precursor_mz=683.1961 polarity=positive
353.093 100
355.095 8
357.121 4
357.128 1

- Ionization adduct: [2M+Na]+
- Anyone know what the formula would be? C17H18N2O3S
- Instrument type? Bruker timsTOF Pro 2
- CE: 40 eV
- Collision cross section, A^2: 249.8
